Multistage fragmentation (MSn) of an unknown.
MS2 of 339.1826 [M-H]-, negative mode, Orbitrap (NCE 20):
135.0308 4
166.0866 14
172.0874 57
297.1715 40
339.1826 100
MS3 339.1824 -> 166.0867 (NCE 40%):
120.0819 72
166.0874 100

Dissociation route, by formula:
C19H23N4O2- -(C10H11N3)-> C9H12NO2-
Formula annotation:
C19H24N4O2
Please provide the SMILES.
CC(=O)NC1(C(=O)Nc2cc(C)n(-c3ccccc3)n2)CCCCC1
